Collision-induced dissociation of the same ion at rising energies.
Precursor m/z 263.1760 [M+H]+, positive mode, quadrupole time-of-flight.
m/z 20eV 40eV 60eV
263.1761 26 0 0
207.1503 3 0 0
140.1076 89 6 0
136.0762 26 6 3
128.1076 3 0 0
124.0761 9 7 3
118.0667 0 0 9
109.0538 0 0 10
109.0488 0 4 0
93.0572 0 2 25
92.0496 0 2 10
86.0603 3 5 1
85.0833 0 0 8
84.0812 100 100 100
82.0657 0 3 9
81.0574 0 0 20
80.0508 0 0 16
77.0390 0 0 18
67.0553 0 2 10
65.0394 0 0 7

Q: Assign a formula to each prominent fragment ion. 140.1076 C8H14NO+; 136.0762 C8H10NO+; 109.0538 C6H7NO+; 93.0572 C6H7N+; 84.0812 C5H10N+; 81.0574 C5H7N+; 80.0508 C5H6N+; 77.0390 C6H5+
Give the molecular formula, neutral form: C15H22N2O2
Deduced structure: CCC(=O)N1CCC(Nc2cccc(OC)c2)CC1
